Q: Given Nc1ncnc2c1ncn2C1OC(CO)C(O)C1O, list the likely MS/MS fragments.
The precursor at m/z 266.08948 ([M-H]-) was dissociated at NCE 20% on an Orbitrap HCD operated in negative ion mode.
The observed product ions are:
266.08829 15
234.06229 3
176.05676 6
134.04643 100
